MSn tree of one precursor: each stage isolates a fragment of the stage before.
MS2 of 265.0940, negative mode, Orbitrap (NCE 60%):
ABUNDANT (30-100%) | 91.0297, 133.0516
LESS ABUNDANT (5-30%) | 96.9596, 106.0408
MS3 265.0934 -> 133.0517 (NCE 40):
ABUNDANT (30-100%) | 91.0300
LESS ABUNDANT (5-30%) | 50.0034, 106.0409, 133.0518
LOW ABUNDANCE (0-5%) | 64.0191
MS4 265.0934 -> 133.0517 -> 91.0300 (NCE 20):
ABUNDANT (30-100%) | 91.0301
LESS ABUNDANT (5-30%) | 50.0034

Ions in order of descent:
C11H13N4O4- -(C5H8O4)-> C6H5N4- -(CH2N2)-> C5H3N2-
{"adduct": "[M-H]-", "formula": "C11H14N4O4", "class": "Nucleosides, nucleotides, and analogues > Pyrrolopyrimidine nucleosides and nucleotides", "smiles": "Nc1ncnc2c1ccn2C1OC(CO)C(O)C1O", "name": "tubercidin", "main_family": "Streptomycetaceae"}
